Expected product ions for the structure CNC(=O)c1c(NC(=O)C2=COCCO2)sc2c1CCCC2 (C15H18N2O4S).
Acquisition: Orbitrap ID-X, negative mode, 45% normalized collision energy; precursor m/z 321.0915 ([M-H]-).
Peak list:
178.0322 100 C9H8NOS-
235.0534 97 C11H11N2O2S-
192.0477 53 C10H10NOS-
175.0869 43
236.0369 39
162.0372 34 C9H8NS-
293.0597 19 C13H13N2O4S-
219.0598 15 C11H11N2OS-
